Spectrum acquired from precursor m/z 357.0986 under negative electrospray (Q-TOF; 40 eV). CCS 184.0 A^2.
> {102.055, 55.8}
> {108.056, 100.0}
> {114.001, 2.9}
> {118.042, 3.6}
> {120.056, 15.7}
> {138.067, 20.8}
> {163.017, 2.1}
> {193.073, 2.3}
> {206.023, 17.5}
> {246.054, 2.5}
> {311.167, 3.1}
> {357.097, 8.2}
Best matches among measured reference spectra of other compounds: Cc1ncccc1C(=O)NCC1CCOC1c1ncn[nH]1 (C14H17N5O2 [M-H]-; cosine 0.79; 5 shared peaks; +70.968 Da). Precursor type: [M-H]-. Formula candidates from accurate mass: C10H20FN4O7P (+1.4 ppm), C15H14F4N4O2 (+1.6 ppm), C12H21ClF2N4O2S (+4.7 ppm), C18H13F3N4O (+4.8 ppm), C11H10F4N10 (+9.1 ppm); 112 CHNOPSFCl formulas within 10 ppm. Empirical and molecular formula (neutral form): C15H14F4N4O2. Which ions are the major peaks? 138.067 C6H8N3O-; 120.056 C6H6N3-; 108.056 C5H6N3-. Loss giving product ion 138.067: C9H5F4NO. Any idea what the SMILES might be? O=C(NCC1CCOC1c1ncn[nH]1)c1ccc(F)c(C(F)(F)F)c1. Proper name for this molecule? 4-fluoro-N-{[(2S,3S)-2-(1H-1,2,4-triazol-5-yl)oxolan-3-yl]methyl}-3-(trifluoromethyl)benzamide.
